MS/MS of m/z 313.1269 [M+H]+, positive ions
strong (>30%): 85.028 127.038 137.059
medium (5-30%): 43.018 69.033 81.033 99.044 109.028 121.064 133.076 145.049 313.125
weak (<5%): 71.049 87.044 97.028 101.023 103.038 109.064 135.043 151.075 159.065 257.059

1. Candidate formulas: C14H15F3N4O (-0.6 ppm), C15H20O7 (-4.1 ppm), C11H16N6O5 (+4.5 ppm); 22 CHNOPSFCl formulas within 5 ppm
2. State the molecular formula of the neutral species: C15H20O7
3. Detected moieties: alcohol; methoxy; benzene ring
4. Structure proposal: COc1ccc(C2OCC3OC(OC)C(O)C(O)C3O2)cc1
5. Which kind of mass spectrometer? Orbitrap ID-X
6. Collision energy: 20% (normalized)
